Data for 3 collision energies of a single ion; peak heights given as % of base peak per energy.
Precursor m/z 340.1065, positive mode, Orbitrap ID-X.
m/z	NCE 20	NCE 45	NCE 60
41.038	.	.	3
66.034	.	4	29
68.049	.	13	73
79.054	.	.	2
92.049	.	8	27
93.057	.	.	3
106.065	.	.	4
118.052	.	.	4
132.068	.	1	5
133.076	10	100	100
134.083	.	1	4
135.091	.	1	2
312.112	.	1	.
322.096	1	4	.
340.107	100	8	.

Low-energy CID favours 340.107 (C16H14F4N3O+), whereas high-energy CID favours 133.076 (C8H9N2+).
- Selected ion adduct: [M+H]+
- For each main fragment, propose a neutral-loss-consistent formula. 133.076 C8H9N2+; 92.049 C6H6N+
- Which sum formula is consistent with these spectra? C16H13F4N3O
- Identify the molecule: 2-Cyclopropyl-N-[2-fluoro-3-(trifluoromethyl)phenyl]-6-methylpyrimidine-4-carboxamide
- Propose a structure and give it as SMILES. Cc1cc(C(=O)Nc2cccc(C(F)(F)F)c2F)nc(C2CC2)n1
